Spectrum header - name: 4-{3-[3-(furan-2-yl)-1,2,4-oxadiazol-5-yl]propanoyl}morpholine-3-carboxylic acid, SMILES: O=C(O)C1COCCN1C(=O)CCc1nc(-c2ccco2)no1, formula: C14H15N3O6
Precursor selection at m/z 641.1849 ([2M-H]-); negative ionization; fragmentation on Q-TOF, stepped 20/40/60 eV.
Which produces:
- abundant, 30-100%: 320.089
- less abundant, 5-30%: 276.099, 207.041
- low abundance, 0-5%: 189.067, 130.050, 96.045
